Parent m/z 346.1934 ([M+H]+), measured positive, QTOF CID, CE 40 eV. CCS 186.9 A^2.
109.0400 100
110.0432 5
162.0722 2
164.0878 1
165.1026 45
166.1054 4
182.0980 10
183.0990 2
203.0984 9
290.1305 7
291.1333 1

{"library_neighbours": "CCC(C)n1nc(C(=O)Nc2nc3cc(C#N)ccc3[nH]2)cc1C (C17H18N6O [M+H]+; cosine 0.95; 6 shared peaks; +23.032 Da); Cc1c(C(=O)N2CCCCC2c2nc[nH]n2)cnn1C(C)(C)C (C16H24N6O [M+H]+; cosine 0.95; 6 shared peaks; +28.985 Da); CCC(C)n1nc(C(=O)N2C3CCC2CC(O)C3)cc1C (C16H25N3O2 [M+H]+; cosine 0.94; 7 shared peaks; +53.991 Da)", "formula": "C19H24FN3O2", "precursor_ion": "C19H25FN3O2+", "groups": "amide, benzene ring, morpholine, pyrazole, aryl fluoride", "smiles": "Cc1c(C(=O)N2CCOC(c3cccc(F)c3)C2)cnn1CC(C)C"}
